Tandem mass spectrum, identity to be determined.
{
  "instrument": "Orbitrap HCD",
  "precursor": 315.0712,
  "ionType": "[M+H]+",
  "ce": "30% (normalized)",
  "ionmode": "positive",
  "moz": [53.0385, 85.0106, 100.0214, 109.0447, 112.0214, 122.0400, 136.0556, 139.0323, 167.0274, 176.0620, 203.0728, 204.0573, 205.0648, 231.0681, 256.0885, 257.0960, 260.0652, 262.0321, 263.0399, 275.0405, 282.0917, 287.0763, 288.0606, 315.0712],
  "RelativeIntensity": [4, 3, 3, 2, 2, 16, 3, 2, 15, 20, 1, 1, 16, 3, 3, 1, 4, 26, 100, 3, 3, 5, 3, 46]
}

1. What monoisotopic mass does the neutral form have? 314.0638
2. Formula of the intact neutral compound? C15H11FN4OS
3. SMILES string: CC#CCSc1nnc2c(=O)n(-c3ccc(F)cc3)ccn12
